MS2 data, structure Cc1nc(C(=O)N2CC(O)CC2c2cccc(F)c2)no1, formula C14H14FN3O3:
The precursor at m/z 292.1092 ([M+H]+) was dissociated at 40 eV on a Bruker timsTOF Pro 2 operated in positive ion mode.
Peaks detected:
dominant, 30-100% | 103.0544,123.0606,127.0545,135.0607,146.0527,147.0607,162.0714
intermediate, 5-30% | 86.0237,115.0541,145.0447,180.0817,190.0669
